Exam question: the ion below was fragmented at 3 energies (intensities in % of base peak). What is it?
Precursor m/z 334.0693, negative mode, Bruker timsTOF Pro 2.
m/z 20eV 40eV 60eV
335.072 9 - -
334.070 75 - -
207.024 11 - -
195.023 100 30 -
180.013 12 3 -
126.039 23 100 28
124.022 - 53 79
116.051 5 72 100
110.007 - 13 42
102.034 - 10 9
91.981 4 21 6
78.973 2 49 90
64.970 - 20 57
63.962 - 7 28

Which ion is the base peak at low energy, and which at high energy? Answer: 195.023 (C8H7N2O2S-) and 116.051 (C8H6N-), respectively.
1. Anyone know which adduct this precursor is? [M-H]-
2. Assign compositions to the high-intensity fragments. 207.024 C9H7N2O2S-, 195.023 C8H7N2O2S-, 180.013 C8H6NO2S-, 126.039 C6H8NS-, 124.022 C6H6NS-, 116.051 C8H6N-, 110.007 C5H4NS-, 91.981 CH2NO2S-
3. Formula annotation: C15H17N3O2S2
4. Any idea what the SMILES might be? CCc1cnc(CCNS(=O)(=O)Cc2cccc(C#N)c2)s1
